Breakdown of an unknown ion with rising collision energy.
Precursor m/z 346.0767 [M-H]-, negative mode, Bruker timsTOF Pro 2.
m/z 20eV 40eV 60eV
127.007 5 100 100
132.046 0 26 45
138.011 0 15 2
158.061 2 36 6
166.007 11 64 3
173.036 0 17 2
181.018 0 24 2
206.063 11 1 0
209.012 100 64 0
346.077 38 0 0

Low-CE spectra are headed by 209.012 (C9H6ClN2O2-); high-CE spectra are headed by 127.007 (C5H4ClN2-).
fragments	209.012 C9H6ClN2O2-; 206.063 C11H9FNO2-; 181.018 C8H6ClN2O-; 173.036 C9H5N2O2-; 158.061 C10H8NO-; 127.007 C5H4ClN2-
formula	C17H15ClFN3O2
smiles	Cc1ccc(N2CC(C(=O)Nc3ccc(Cl)cn3)CC2=O)c(F)c1
